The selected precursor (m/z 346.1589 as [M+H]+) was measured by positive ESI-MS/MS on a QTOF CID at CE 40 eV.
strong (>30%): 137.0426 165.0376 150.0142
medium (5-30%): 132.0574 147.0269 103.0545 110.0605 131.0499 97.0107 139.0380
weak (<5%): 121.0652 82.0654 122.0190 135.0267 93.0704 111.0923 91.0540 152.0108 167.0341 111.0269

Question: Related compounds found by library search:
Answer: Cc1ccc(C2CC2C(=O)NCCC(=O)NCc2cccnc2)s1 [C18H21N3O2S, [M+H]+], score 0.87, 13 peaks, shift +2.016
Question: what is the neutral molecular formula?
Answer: C18H23N3O2S
Question: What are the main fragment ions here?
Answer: 165.0376 C9H9OS+, 147.0269 C9H7S+, 137.0426 C8H9S+
Question: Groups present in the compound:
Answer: amide, thiophene
Question: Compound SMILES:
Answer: n1oc(C(C)NC(=O)C2CC2c2ccc(C)s2)nc1C1CCCC1
